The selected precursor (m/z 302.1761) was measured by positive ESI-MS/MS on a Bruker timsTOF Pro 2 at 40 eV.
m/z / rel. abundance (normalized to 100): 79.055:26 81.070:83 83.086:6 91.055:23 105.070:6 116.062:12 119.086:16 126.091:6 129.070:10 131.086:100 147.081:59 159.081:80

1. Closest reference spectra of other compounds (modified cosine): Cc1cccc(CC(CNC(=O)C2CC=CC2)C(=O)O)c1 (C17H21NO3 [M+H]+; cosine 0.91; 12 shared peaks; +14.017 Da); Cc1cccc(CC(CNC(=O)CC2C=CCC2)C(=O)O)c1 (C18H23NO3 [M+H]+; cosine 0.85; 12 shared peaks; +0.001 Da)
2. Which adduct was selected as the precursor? [M+H]+
3. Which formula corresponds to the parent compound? C18H23NO3
4. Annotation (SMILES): Cc1cccc(CC(CNC(=O)C2CC=CCC2)C(=O)O)c1
